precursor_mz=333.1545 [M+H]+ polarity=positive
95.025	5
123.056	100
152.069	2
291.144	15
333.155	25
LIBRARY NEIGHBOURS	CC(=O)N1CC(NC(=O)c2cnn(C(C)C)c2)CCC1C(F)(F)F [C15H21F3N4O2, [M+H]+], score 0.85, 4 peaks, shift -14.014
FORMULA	C14H19F3N4O2
FRAGMENTS	291.144 C12H18F3N4O+
SMILES	CCn1cc(C(=O)NC2CCC(C(F)(F)F)N(C(C)=O)C2)cn1
INSTRUMENT	Bruker timsTOF Pro 2
COLLISION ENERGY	20 eV
CCS	172.4
